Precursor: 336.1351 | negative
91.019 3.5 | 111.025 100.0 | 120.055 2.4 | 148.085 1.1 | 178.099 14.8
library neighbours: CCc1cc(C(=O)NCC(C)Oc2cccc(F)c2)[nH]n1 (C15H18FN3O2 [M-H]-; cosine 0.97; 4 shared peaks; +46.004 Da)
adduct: [M+HCOO]-
formula: C15H18FN3O2
precursor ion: C16H19FN3O4-
smiles: CCc1cc(C(=O)NC(C)COc2ccc(F)cc2)[nH]n1
instrument: Bruker timsTOF Pro 2
collision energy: 40 eV
ccs: 272.2
